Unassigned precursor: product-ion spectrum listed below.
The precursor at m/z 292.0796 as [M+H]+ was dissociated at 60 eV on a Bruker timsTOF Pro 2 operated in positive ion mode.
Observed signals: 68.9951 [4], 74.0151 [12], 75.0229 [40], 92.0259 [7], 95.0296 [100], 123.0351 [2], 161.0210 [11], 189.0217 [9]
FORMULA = C12H12F3NO4
SMILES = CC(C(=O)O)N(C)C(=O)c1cccc(OC(F)(F)F)c1
